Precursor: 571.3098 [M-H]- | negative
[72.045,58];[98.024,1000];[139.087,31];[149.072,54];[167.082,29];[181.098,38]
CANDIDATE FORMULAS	C25H44N6O9 (+0.2 ppm), C28H46ClF5N2O2 (+0.5 ppm), C29H45ClN8S (-1.0 ppm); 144 CHNOPSFCl formulas within 5 ppm
FORMULA	C25H44N6O9
NP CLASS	Amino acids and Peptides; Oligopeptides; Cyclic peptides
GROUPS	lactam
SMILES	N1CCCCN(O)C(=O)CCC(=O)NCCCCN(O)C(=O)CCC(=O)NCCCCCN(O)C(=O)CCC1=O
NAME	Desferrioxamine X1
REPORTED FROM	Streptomyces olivaceus
INSTRUMENT	Orbitrap ID-X
COLLISION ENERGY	NCE 60
